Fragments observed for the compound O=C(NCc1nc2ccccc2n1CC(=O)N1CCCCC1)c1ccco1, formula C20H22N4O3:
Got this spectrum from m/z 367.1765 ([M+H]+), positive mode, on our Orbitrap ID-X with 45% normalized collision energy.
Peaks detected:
84.080 6 C5H10N+
95.012 3 C5H3O2+
98.096 38 C6H12N+
139.055 12
145.076 100 C9H9N2+
244.144 5 C14H18N3O+
256.144 12 C15H18N3O+
367.176 8 C20H23N4O3+
